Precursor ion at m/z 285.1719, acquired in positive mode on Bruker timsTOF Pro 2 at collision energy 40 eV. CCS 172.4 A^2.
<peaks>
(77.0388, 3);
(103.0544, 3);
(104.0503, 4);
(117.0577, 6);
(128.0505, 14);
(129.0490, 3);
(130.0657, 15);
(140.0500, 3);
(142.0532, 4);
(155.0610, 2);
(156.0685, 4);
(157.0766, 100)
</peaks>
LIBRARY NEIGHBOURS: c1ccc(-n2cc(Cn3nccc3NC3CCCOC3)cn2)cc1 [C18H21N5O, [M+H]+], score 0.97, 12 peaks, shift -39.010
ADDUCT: [M+H]+
NEUTRAL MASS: 284.1637
FORMULA: C16H20N4O
FRAGMENTS: 157.0766 C10H9N2+; 156.0685 C10H8N2+; 128.0505 C9H6N+
GROUPS: amide; tertiary amine; benzene ring; piperidine; pyrazole
SMILES: NC(=O)C1CCCCN1Cc1cnn(-c2ccccc2)c1
